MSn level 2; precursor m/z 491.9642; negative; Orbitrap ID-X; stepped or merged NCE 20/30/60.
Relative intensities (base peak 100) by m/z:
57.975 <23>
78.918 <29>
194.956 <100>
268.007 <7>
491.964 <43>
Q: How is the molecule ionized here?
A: [M-H]-
Q: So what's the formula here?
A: C22H12BrN3O4S
Q: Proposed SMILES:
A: O=C1NC(=O)c2ccc(-c3ccc(C=C4SC(=N)N(c5ccc(Br)cc5)C4=O)o3)cc21
Q: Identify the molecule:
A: Bioymifi
